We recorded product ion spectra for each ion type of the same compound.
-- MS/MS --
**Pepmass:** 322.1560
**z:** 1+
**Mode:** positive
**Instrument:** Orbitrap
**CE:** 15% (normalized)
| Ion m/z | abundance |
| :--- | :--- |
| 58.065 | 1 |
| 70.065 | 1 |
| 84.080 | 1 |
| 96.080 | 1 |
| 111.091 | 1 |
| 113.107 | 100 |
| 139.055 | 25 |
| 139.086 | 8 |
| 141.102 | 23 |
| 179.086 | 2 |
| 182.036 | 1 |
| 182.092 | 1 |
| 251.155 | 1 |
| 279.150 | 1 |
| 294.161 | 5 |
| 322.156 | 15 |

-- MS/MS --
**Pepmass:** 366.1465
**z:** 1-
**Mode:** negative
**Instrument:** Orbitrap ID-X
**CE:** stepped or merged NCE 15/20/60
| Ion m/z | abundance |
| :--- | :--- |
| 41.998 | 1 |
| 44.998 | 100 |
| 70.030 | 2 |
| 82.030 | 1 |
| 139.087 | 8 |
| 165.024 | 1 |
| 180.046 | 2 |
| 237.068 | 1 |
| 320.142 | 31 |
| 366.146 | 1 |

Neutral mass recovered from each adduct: 321.1487 from 322.1560 as [M+H]+, 321.1483 from 366.1465 as [M+HCOO]-.
{"formula": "C16H20FN3O3", "fragments": "from the [M+H]+ precursor, 294.161 C15H21FN3O2+, 141.102 C7H13N2O+, 139.086 C7H11N2O+, 139.055 C8H8FO+, 113.107 C6H13N2+", "smiles": "COc1cc(F)cc(CNC(=O)N2CCN(C3CC3)C(=O)C2)c1"}
